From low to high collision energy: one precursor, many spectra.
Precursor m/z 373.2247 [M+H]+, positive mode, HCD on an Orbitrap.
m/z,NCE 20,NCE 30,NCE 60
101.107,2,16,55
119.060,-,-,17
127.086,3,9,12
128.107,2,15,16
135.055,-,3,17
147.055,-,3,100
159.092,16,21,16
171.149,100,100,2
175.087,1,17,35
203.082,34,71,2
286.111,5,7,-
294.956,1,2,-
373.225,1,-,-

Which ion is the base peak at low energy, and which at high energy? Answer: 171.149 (C9H19N2O+) and 147.055 (C8H7N2O+), respectively.
Main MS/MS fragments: 203.082 C11H11N2O2+, 175.087 C10H11N2O+, 171.149 C9H19N2O+, 159.092 C10H11N2+, 147.055 C8H7N2O+, 135.055 C7H7N2O+, 128.107 C7H14NO+, 127.086 C6H11N2O+. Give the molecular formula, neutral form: C20H28N4O3. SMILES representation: CC(C)C(=O)N1CCCN(C(=O)Nc2ccccc2N2CCCC2=O)CC1.
